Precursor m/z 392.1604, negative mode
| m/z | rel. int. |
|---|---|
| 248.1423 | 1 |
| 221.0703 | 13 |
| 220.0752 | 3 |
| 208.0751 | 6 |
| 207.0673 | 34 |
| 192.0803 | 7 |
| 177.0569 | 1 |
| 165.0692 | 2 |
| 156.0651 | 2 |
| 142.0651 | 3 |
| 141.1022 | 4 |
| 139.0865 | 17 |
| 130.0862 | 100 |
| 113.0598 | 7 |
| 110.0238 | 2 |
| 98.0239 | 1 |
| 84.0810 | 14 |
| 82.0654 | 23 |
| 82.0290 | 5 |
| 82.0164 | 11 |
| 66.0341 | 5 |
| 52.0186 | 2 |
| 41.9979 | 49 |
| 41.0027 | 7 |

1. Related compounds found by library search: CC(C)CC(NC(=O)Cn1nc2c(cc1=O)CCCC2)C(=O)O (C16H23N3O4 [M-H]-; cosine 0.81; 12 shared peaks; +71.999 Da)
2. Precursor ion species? [M-H]-
3. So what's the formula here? C22H23N3O4
4. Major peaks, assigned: 221.0703 C14H9N2O-, 130.0862 C6H12NO2-, 84.0810 C5H10N-, 82.0654 C5H8N-, 41.9979 CNO-
5. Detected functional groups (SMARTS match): carboxylic acid; amide; benzene ring
6. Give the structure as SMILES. CC(C)CC(NC(=O)Cn1nc(-c2cccc3ccccc23)ccc1=O)C(=O)O
7. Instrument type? Orbitrap ID-X
8. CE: NCE 60
